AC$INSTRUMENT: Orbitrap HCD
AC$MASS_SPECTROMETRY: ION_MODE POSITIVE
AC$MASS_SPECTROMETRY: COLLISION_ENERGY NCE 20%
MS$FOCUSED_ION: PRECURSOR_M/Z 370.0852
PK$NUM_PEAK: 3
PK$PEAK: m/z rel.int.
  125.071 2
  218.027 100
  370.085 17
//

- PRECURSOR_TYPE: [M+H]+
- Monoisotopic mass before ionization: 369.0783
- Which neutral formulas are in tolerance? C18H15N3O4S (-1.1 ppm), C18H18ClF2NOS (+3.7 ppm), C17H18F2NO2PS (+4.1 ppm); 68 CHNOPSFCl formulas within 5 ppm
- Anyone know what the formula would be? C18H15N3O4S
- Can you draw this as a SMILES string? COc1ncccc1NC(=O)CN1c2cccc3cccc(c23)S1(=O)=O
